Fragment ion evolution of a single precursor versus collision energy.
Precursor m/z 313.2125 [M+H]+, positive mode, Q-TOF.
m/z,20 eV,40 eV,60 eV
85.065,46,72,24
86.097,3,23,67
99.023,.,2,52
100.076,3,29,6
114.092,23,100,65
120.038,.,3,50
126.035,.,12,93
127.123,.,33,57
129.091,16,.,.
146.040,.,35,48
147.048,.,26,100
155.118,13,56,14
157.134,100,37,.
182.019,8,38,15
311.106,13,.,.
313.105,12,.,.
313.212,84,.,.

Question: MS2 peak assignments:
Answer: 157.134 C8H17N2O+; 155.118 C8H15N2O+; 129.091 C7H13O2+; 127.123 C7H15N2+; 114.092 C6H12NO+; 100.076 C5H10NO+; 86.097 C5H12N+; 85.065 C5H9O+
Question: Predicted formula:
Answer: C16H28N2O4
Question: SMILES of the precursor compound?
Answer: CC(OCC1CCCO1)C(=O)N1C(C)C(=O)N(C)C(C)C1C
